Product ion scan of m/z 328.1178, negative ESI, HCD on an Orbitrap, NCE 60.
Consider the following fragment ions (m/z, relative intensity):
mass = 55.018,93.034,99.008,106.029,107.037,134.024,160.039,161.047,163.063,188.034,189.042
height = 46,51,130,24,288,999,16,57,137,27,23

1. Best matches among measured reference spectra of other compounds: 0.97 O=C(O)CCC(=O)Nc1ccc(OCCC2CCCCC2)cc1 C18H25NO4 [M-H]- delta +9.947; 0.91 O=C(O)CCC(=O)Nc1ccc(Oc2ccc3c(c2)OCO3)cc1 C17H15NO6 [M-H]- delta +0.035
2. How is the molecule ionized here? [M-H]-
3. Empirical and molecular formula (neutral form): C18H19NO5
4. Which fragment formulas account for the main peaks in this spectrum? 163.063 C9H9NO2-, 161.047 C9H7NO2-, 134.024 C7H4NO2-, 107.037 C6H5NO-, 99.008 C4H3O3-
5. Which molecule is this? 4-oxo-4-[4-(2-phenoxyethoxy)anilino]butanoic acid
6. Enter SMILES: O=C(O)CCC(=O)Nc1ccc(OCCOc2ccccc2)cc1
